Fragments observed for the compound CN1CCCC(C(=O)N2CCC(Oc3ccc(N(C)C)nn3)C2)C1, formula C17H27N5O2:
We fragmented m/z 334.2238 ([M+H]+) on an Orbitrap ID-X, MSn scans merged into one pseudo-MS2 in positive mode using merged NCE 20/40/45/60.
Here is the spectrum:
> 30 %: m/z 70.065; 98.096; 126.091; 195.149; 334.223
5–30 %: m/z 42.034; 55.054; 58.065; 125.071; 140.082; 192.113
≤ 5 %: m/z 56.049; 68.049; 80.013; 96.081; 125.058
